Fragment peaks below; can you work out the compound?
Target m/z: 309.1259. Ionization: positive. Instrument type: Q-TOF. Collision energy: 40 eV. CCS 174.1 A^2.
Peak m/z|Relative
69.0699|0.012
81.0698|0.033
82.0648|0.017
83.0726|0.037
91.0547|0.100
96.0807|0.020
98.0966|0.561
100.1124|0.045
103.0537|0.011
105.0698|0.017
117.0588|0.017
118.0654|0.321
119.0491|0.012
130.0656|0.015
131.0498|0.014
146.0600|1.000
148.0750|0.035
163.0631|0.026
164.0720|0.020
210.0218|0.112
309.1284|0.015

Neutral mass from [M+H]+: 309.1259 - 1.0073 = 308.1186 Da.
Elemental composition C15H20N2O3S (-2.7 ppm, RDBE 7), picked from 42 formulas within 10 ppm.
So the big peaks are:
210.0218 C9H8NO3S+, loss of C6H13N
146.0600 C9H8NO+, loss of C6H13NO2S
118.0654 C8H8N+, loss of C7H13NO3S
98.0966 C6H12N+, loss of C9H9NO3S
91.0547 C7H7+, loss of C8H14N2O3S; benzyl/tropylium
Identity: 7-[(3,3-dimethylpyrrolidin-1-yl)sulfonyl]-1,2,3,4-tetrahydroisoquinolin-1-one, C15H20N2O3S, structure CC1(C)CCN(S(=O)(=O)c2ccc3c(c2)C(=O)NCC3)C1.
